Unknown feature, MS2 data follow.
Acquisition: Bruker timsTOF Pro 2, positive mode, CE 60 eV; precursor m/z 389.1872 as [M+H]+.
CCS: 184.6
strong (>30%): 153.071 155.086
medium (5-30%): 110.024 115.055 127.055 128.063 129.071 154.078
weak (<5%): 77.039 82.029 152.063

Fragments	155.086 C12H11+; 154.078 C12H10+; 153.071 C12H9+; 129.071 C10H9+; 128.063 C10H8+; 127.055 C10H7+; 115.055 C9H7+; 110.024 C5H4NO2+
Formula	C24H24N2O3
Rdbe	14
Smiles	CN(CCc1cccc2ccccc12)C(=O)CN1C(=O)C2C3C=CC(C3)C2C1=O
